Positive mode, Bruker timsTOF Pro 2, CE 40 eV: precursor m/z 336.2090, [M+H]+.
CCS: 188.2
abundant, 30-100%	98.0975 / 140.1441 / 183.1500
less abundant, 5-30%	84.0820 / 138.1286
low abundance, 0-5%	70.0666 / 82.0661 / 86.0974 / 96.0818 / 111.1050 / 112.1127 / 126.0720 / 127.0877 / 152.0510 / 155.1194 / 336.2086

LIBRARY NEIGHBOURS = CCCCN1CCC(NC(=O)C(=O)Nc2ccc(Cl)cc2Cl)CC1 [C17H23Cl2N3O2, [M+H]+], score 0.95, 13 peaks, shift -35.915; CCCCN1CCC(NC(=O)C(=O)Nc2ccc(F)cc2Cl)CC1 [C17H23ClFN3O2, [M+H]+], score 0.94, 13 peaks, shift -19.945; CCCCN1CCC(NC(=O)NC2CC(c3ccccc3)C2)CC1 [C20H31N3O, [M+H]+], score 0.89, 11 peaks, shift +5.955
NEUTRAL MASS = 335.2009
CANDIDATE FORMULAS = C20H30ClNO (+0.4 ppm), C19H30NO2P (+0.9 ppm), C18H26FN3O2 (+2.4 ppm), C13H29N5O3S (+7.8 ppm); 22 CHNOPSFCl formulas within 10 ppm
FORMULA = C18H26FN3O2
FRAGMENTS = 183.1500 C10H19N2O+, 140.1441 C9H18N+, 138.1286 C9H16N+, 127.0877 C6H11N2O+, 98.0975 C6H12N+, 84.0820 C5H10N+
SMILES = CCCCN1CCC(NC(=O)C(=O)Nc2cc(C)ccc2F)CC1
